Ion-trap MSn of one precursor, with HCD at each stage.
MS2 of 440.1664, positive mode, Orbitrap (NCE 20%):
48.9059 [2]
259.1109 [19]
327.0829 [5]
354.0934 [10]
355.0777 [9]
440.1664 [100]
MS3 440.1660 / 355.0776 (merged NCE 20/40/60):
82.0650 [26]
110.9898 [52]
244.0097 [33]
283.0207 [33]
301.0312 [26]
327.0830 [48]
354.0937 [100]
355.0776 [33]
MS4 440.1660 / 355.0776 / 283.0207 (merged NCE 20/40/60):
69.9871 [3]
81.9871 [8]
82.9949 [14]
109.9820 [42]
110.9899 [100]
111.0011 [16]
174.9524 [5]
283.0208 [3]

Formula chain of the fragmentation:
C20H30N3O4S2+, minus C5H11N gives C15H19N2O4S2+, minus C4H8O gives C11H11N2O3S2+
1. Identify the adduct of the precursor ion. [M+H]+
2. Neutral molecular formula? C20H29N3O4S2
3. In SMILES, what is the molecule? O=C(NC1CCCC1)C1CCN(S(=O)(=O)c2cc(C(=O)N3CCCC3)cs2)CC1
4. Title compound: N-CYCLOPENTYL-1-{[4-(PYRROLIDINE-1-CARBONYL)THIOPHEN-2-YL]SULFONYL}PIPERIDINE-4-CARBOXAMIDE
